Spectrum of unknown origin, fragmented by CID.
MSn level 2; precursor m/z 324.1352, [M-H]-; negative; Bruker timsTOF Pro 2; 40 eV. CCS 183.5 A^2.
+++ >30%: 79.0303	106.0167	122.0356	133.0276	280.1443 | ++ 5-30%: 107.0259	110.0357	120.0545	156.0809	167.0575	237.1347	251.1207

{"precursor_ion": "C18H18N3O3-", "formula": "C18H19N3O3", "groups": "carboxylic acid; amide; benzene ring; pyrrolidine", "smiles": "O=C(O)c1cnc(C(=O)N2CCCC2CCc2ccccc2)cn1"}
